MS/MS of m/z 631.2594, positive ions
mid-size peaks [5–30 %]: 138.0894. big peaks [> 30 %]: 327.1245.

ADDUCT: [2M+Na]+
NEUTRAL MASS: 304.1347
FORMULA: C12H18F2N4O3
FRAGMENTS: 138.0894 C6H13NNaO+
SMILES: FC(F)Oc1cc(NC(=O)N2CCC(OCC)C2)nn1C
INSTRUMENT: Bruker timsTOF Pro 2
COLLISION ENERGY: 40 eV
CCS: 253.8
